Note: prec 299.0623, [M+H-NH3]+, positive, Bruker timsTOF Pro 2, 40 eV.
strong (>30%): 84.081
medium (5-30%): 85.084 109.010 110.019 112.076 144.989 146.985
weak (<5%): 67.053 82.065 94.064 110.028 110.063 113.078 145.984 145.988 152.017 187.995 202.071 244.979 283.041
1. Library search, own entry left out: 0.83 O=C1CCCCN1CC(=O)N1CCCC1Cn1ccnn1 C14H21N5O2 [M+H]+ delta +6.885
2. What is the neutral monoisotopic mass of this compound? 315.0808
3. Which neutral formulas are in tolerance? C9H19FN3O4PS (-0.7 ppm), C13H18ClN3O2S (+2.4 ppm), C10H17Cl2F2N5 (-4.2 ppm); 57 CHNOPSFCl formulas within 10 ppm
4. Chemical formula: C13H18ClN3O2S
5. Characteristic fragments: 84.081 = tetrahydropyridinium (piperidine type)
6. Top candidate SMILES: C1C(C(=O)NCCc2ccc(Cl)s2)CCCN1C(N)=O
7. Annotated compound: N3-[2-(5-chlorothiophen-2-yl)ethyl]piperidine-1,3-dicarboxamide
